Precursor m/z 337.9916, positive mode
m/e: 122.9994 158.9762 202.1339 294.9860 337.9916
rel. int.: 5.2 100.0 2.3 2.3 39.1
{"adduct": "[M+H]+", "neutral_mass": "336.9843", "formula": "C14H9Cl2N3OS", "smiles": "O=c1nc(SCc2ccc(Cl)c(Cl)c2)nc2ccccn12", "instrument": "Orbitrap ID-X", "collision_energy": "merged NCE 20/30/60"}
